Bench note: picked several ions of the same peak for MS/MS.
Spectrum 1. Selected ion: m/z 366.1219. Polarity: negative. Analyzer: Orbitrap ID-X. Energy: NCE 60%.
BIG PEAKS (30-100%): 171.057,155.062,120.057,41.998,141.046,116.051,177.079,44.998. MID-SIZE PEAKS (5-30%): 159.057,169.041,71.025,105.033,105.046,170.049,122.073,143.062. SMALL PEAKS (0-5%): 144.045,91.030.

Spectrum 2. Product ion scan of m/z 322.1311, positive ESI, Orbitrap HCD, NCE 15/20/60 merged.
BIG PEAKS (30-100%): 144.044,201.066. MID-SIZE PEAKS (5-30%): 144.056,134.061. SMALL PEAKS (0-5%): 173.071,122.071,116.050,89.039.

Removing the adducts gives 321.1237 from 366.1219 as [M+HCOO]-; 321.1238 from 322.1311 as [M+H]+.
formula: C17H15N5O2
fragments: from the [M+H]+ precursor, 173.071 C10H9N2O+, 144.056 C8H6N3+, 144.044 C9H6NO+
smiles: C(=O)(NCc1nc(-c2cccn2C)no1)c1ccc2[nH]ccc2c1
